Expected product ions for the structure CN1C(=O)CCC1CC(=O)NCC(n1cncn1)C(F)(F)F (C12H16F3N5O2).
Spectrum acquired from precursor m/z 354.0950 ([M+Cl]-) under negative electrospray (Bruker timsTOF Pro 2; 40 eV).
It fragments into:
mz: [68.025, 83.006, 130.022, 135.031, 137.072, 167.083, 258.103]
intensity: [6, 4, 100, 3, 9, 12, 3]
ion: ["C2H2N3-", null, "C4H2F2N3-", "C5H3N4O-", "C7H9N2O-", "C8H11N2O2-", null]
